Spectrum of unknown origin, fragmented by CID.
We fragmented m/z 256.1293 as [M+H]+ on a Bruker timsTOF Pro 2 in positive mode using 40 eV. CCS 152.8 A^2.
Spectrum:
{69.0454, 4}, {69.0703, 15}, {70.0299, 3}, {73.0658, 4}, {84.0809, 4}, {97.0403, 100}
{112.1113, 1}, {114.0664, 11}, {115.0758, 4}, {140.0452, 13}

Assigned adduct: [M+H]+. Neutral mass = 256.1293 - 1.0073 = 255.1220 Da.
Only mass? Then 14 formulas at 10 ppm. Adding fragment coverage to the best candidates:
C11H17N3O4 +0.5 ppm, 100%
C10H20F2NO2P +8.0 ppm, 97%
C9H14FN7O -9.3 ppm, 100%
Tie-break: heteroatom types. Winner C11H17N3O4 (+0.5 ppm, RDBE 5); runner-up C9H14FN7O needs more element kinds.
MS2 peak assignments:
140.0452 C5H6N3O2+, loss of C6H12O2
115.0758 C6H11O2+, loss of C5H7N3O2
114.0664 C4H8N3O+, loss of C7H10O3
97.0403 C4H5N2O+, loss of C7H13NO3
84.0809 C5H10N+, loss of C6H8N2O4
73.0658 C4H9O+, loss of C7H9N3O3
70.0299 C3H4NO+, loss of C8H14N2O3
69.0703 C5H9+, loss of C6H9N3O4
69.0454 C3H5N2+, loss of C8H13NO4
The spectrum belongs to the C11H17N3O4 compound CCC(CC)(C(=O)O)C(=O)NC(C)c1ncon1.
